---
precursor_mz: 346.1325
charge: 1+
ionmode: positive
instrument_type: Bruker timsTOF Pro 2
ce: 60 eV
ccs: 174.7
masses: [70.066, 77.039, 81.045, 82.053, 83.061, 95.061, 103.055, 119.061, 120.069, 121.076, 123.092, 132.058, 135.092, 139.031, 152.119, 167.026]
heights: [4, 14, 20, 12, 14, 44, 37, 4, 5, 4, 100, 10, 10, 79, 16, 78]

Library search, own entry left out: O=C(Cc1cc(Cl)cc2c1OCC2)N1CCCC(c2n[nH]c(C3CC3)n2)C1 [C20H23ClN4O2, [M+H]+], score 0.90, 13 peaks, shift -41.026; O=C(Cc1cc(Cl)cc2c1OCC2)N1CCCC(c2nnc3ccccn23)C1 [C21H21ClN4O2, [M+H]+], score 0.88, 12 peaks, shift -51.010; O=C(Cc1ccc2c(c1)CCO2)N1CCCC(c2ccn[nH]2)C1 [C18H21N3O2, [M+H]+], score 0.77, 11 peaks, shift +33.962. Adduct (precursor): [M+H]+. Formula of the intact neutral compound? C18H20ClN3O2. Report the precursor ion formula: C18H21ClN3O2+. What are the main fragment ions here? 167.026 C9H8ClO+, 139.031 C8H8Cl+, 123.092 C7H11N2+, 103.055 C8H7+, 95.061 C5H7N2+. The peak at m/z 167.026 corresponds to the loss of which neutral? C9H13N3O. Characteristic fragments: 77.039 = phenyl. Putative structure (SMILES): O=C(Cc1cc(Cl)cc2c1OCC2)N1CCCC(c2ncc[nH]2)C1.
